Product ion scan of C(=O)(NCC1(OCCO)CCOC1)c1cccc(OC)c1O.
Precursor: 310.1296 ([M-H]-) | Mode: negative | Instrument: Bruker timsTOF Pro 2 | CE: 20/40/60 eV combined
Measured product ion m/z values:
- big peaks: 234.078 [C12H12NO4-] / 310.130 [C15H20NO6-]
- mid-size peaks: 108.022 [C6H4O2-] / 109.030 [C6H5O2-] / 204.067 [C11H10NO3-] / 233.070 [C12H11NO4-] / 295.107 [C14H17NO6-]
- small peaks: 161.061 / 177.055 [C10H9O3-] / 232.062 [C12H10NO4-] / 248.093 [C13H14NO4-]
CCS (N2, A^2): 170.7
